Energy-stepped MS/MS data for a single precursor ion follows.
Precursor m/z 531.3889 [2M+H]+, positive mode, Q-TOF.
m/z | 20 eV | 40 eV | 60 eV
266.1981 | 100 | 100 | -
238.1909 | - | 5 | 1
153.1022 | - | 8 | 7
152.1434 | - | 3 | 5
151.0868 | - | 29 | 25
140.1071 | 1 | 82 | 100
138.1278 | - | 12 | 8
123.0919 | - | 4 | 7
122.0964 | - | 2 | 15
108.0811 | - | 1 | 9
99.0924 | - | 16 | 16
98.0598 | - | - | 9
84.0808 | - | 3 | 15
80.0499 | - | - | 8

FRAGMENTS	266.1981 C13H24N5O+, 151.0868 C8H11N2O+, 99.0924 C5H11N2+, 84.0808 C5H10N+
FORMULA	C13H23N5O
SMILES	CC(C)CCn1cc(C(=O)N2CCNC(C)C2)nn1
